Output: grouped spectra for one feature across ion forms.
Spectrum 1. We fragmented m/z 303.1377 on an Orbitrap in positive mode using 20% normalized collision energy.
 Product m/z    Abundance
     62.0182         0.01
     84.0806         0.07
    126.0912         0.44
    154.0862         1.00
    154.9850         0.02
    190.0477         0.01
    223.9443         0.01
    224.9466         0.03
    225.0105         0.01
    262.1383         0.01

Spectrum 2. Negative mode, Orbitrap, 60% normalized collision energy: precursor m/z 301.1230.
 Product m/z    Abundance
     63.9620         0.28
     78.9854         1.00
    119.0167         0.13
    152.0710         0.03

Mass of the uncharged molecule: 302.1304 from 303.1377 as [M+H]+; 302.1303 from 301.1230 as [M-H]-.
FORMULA: C13H22N2O4S
FRAGMENTS: from the [M+H]+ precursor, 154.0862 C8H12NO2+; 126.0912 C7H12NO+; 84.0806 C5H10N+
SMILES: CC(=O)N1CCCCC1C(=O)NCC1(S(C)(=O)=O)CC1
